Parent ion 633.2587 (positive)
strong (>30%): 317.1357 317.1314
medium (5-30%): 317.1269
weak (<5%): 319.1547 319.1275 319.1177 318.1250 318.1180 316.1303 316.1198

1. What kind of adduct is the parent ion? [2M+H]+
2. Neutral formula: C17H20N2O2S
3. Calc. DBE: 9
4. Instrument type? Bruker timsTOF Pro 2
5. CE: 20 eV
6. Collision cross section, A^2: 242.4
